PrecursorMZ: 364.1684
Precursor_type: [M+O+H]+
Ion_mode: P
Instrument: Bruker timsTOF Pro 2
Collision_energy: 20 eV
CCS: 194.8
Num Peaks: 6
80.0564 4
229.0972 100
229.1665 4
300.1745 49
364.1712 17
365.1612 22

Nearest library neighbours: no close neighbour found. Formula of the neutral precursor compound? C18H25N3O2S. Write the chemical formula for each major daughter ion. 229.0972 C13H13N2O2+. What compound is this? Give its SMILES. CCC(CSC)NC(=O)c1ccc2c(c1)[nH]c(=O)n2C1CCCC1.
